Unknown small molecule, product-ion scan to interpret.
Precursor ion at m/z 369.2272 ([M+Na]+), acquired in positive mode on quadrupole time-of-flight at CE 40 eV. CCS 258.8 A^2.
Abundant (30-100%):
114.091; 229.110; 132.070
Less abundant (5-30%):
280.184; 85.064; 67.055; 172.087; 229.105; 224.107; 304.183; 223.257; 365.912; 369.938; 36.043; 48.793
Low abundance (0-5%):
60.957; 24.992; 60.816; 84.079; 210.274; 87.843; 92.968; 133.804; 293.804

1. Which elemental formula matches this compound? C19H30N4O2
2. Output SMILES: c1cccc(N2CCC(NC(=O)N3CCC(N(C)C)C3)CC2)c1OC
3. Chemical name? 3-(dimethylamino)-N-[1-(2-methoxyphenyl)piperidin-4-yl]pyrrolidine-1-carboxamide
